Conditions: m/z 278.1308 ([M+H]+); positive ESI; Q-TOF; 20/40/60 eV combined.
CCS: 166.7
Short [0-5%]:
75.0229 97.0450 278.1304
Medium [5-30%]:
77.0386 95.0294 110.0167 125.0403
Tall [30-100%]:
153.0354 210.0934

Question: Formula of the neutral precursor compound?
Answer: C14H16FN3O2
Question: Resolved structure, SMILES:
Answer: COc1ccc(C(=O)NCCCn2ccnc2)cc1F
